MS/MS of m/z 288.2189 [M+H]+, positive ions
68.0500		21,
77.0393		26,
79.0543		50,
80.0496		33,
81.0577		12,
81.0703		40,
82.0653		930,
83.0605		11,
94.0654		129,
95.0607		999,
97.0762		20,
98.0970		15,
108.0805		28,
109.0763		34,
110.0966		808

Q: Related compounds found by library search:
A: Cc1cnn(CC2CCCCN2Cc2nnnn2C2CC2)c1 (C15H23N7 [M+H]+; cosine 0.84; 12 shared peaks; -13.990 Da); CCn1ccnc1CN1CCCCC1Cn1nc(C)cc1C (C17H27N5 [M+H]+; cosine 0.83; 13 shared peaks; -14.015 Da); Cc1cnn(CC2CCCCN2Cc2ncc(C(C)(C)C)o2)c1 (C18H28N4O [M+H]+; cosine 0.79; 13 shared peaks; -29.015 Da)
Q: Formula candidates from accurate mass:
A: C16H25N5 (+2.2 ppm), C15H30ClN3 (-4.2 ppm), C15H29NO4 (+6.8 ppm); 5 CHNOPSFCl formulas within 10 ppm
Q: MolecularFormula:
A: C16H25N5
Q: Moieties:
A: tertiary amine, piperidine, imidazole, pyrazole
Q: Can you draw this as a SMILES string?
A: Cc1cc(C)n(CC2CCCCN2Cc2nccn2C)n1
Q: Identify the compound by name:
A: 2-[(3,5-dimethyl-1H-pyrazol-1-yl)methyl]-1-[(1-methyl-1H-imidazol-2-yl)methyl]piperidine
Q: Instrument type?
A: Bruker timsTOF Pro 2
Q: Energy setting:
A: 60 eV
Q: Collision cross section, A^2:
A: 165.3
